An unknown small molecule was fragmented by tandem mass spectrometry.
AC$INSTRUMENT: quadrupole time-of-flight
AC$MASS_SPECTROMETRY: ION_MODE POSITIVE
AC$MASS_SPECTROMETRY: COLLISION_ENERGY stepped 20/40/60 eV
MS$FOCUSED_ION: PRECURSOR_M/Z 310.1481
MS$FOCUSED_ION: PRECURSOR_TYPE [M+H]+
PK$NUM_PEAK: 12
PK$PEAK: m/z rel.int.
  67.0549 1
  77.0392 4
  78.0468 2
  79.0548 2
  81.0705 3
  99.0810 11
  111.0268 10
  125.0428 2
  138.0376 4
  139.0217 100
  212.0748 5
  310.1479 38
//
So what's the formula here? C16H23NO3S. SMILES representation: Cc1cc(C(=O)N(CC2CCOCC2)C2COC2)c(C)s1.
